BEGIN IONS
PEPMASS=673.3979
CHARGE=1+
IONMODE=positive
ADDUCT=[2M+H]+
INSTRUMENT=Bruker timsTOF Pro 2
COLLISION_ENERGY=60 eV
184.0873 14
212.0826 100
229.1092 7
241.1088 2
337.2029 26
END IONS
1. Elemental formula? C20H24N4O
2. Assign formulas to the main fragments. 337.2029 C20H25N4O+; 229.1092 C12H13N4O+; 212.0826 C12H10N3O+; 184.0873 C11H10N3+
3. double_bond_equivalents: 11
4. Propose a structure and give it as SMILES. Cc1ccc(Nc2cccc(C(=O)N3CCC3C3CCCC3)c2)nn1
